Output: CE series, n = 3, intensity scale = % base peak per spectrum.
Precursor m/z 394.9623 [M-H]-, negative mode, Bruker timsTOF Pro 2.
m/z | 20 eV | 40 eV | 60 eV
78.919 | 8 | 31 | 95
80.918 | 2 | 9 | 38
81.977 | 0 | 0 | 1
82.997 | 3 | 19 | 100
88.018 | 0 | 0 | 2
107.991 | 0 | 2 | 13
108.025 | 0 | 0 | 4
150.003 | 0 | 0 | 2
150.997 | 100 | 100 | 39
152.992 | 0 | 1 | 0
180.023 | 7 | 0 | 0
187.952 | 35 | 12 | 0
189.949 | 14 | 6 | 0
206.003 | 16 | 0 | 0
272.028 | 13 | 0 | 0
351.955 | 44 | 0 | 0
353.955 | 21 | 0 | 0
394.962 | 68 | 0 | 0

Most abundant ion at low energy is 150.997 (C6H3N2OS-); at high energy it is 82.997 (C4H3S-).
1. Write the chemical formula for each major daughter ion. 206.003 C8H4N3O2S-; 187.952 C6H4BrFN-; 150.997 C6H3N2OS-; 82.997 C4H3S-; 78.919 Br-
2. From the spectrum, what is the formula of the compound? C14H10BrFN4O2S
3. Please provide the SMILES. O=C(NCc1noc(-c2cccs2)n1)Nc1ccc(F)cc1Br
